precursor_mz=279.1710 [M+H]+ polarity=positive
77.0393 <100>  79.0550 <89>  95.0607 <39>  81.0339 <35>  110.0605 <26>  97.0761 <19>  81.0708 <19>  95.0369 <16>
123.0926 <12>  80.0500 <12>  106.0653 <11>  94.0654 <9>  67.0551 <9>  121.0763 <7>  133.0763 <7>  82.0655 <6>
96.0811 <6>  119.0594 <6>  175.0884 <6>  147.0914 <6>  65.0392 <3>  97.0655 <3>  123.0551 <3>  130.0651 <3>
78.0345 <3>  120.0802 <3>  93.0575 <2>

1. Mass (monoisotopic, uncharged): 278.1630
2. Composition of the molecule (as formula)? C15H22N2O3
3. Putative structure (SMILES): COCCC1(c2noc(C3CC4CCC3O4)n2)CCC1
4. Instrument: Bruker timsTOF Pro 2
5. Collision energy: 60 eV
6. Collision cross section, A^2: 161.1
